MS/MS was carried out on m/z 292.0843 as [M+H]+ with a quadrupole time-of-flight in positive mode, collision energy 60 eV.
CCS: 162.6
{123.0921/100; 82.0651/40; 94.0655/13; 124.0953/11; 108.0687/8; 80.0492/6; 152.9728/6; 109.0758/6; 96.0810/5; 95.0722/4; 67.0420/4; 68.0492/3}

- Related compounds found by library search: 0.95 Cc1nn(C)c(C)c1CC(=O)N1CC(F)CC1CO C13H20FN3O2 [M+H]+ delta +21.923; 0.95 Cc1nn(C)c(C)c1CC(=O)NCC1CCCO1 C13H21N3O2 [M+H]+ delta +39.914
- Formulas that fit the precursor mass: C8H15F2NO8 (+1.5 ppm), C10H12F3N5S (+1.6 ppm), C7H19ClN3O5P (+6.7 ppm); 42 CHNOPSFCl formulas within 10 ppm
- Top-ranked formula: C10H12F3N5S
- Functional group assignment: pyrazole, trifluoromethyl
- SMILES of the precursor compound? Cc1nn(C)c(C)c1CNc1nnc(C(F)(F)F)s1
